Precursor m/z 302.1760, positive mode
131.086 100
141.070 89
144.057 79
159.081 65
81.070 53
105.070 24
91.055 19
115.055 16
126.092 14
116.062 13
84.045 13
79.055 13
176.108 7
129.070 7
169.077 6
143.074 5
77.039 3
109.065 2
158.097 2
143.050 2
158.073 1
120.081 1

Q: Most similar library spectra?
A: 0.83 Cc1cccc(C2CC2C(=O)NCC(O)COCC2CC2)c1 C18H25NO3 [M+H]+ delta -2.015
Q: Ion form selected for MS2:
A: [M+H]+
Q: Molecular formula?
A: C18H23NO3
Q: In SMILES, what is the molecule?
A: Cc1ccccc1C1CC1C(=O)NC1CCC(C(=O)O)CC1
Q: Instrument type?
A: Bruker timsTOF Pro 2
Q: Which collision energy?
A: 40 eV
Q: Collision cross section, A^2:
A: 178.8
